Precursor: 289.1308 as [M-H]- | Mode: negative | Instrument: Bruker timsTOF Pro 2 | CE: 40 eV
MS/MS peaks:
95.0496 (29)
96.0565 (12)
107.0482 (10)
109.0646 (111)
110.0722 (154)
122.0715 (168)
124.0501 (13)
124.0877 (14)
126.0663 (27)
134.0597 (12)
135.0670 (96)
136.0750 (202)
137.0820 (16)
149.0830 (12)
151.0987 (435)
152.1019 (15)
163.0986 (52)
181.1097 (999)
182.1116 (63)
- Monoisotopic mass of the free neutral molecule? 290.1379
- Formula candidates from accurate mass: C14H18N4O3 (+0.6 ppm), C13H22O7 (+5.3 ppm), C14H21ClF2N2 (+6.7 ppm), C12H15FN8 (-7.9 ppm); 20 CHNOPSFCl formulas within 10 ppm
- Composition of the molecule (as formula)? C14H18N4O3
- Key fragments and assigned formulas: 181.1097 C8H13N4O-, 151.0987 C7H11N4-, 136.0750 C8H10NO-
- Structure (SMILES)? CCc1n[nH]c(C2CN(C(=O)Cc3ccoc3)CCO2)n1
- Chemical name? 1-[2-(3-ethyl-1H-1,2,4-triazol-5-yl)morpholin-4-yl]-2-(furan-3-yl)ethan-1-one
